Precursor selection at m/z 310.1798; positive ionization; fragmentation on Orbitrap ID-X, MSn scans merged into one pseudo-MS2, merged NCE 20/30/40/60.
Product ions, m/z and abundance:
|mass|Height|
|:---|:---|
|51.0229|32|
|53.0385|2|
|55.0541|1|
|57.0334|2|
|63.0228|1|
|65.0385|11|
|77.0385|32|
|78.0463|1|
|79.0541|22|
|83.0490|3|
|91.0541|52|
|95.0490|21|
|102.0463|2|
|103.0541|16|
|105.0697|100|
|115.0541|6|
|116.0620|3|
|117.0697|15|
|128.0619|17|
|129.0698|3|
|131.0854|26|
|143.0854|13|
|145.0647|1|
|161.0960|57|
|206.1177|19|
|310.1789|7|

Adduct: [M+H]+
Formula: C20H23NO2
Diagnostic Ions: 91.0541 = benzyl/tropylium, 77.0385 = phenyl
Groups: amide, benzene ring
Smiles: CC(NC(=O)C1(c2ccccc2)CCOCC1)c1ccccc1
